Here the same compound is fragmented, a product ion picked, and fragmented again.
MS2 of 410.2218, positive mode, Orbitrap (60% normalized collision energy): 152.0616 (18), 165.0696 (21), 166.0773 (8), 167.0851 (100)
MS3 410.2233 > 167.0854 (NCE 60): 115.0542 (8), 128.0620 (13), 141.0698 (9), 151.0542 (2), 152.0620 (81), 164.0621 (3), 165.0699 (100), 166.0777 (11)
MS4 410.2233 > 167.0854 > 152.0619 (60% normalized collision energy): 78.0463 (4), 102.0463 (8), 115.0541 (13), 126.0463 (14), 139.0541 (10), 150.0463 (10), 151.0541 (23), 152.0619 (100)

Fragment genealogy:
C27H28N3O+ -(C14H17N3O)-> C13H11+ -(CH3)-> C12H8+
Q: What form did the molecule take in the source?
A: [M+H]+
Q: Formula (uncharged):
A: C27H27N3O
Q: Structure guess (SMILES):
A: O=C(Cc1c[nH]c2ccccc12)N1CCN(C(c2ccccc2)c2ccccc2)CC1
